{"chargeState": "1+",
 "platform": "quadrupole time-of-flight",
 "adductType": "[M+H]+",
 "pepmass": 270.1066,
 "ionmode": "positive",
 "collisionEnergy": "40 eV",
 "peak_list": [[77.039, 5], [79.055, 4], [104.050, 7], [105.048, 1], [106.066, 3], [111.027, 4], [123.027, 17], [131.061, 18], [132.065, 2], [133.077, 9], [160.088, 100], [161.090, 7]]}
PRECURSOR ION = C15H16N3S+
FRAGMENTS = 160.088 C9H10N3+, 131.061 C8H7N2+, 123.027 C7H7S+
FORMULA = C15H15N3S
SMILES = Cc1cc(C)c(C#N)c(N2CCc3sccc3C2)n1
